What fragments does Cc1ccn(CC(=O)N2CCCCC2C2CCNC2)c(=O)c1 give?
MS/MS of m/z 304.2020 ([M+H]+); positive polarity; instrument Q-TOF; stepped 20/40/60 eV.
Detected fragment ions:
77.0393=2;84.0813=3;92.0501=14;94.0656=65;122.0606=65;138.1284=3;150.0555=100;155.1546=36;286.1922=8;304.2027=53
